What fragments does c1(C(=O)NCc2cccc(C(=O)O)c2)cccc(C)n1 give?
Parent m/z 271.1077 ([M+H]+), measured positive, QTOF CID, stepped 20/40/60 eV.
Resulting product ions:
LARGE at m/z 135.045 [C8H7O2+].
MEDIUM at m/z 271.108 [C15H15N2O3+] 92.050 [C6H6N+] 253.098 [C15H13N2O2+] 77.039 [C6H5+] 107.050 [C7H7O+].
SMALL at m/z 89.039 [C7H5+] 79.055 [C6H7+].
CCS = 167.7
